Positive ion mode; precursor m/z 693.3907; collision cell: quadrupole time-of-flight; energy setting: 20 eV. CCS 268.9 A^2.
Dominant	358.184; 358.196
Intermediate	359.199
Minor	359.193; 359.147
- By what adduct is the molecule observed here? [2M+Na]+
- What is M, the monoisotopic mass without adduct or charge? 335.2009
- Which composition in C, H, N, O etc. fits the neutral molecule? C18H26FN3O2
- Rings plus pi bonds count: 7
